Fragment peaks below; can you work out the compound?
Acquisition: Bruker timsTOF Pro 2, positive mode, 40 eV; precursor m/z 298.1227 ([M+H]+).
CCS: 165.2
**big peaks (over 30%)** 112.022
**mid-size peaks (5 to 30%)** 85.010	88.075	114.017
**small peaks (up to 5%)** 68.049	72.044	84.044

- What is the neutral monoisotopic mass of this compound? 297.1147
- What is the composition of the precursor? C13H20N3O3S+
- Assign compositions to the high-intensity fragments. 112.022 C5H6NS+; 88.075 C4H10NO+
- Give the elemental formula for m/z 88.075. C4H10NO+
- For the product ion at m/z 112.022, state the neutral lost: C8H14N2O3
- Which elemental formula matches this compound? C13H19N3O3S
- Unsaturation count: 6
- Detected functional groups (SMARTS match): amide; lactam; methoxy; thiazole
- Putative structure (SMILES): COCCN(Cc1scnc1C)C(=O)C1CCC(=O)N1
